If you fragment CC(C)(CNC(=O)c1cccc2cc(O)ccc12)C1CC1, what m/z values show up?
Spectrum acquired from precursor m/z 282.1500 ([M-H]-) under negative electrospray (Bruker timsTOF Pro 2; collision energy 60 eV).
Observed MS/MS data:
198.0553	100	C12H8NO2-
142.0424	81	C10H6O-
196.0402	26
197.0464	24
155.0504	17	C11H7O-
168.0458	11	C11H6NO-
170.0609	9	C11H8NO-
156.0578	6	C11H8O-
154.0418	5	C11H6O-
184.0399	3	C11H6NO2-
141.0340	2	C10H5O-
115.0559	2	C9H7-
